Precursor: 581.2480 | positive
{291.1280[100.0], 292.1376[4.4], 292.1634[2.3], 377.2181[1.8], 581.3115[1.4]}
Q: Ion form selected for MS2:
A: [2M+H]+
Q: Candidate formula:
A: C14H18N4OS
Q: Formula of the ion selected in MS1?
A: C28H37N8O2S2+
Q: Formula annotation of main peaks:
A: 291.1280 C14H19N4OS+
Q: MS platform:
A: Bruker timsTOF Pro 2
Q: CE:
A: 20 eV
Q: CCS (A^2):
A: 227.4
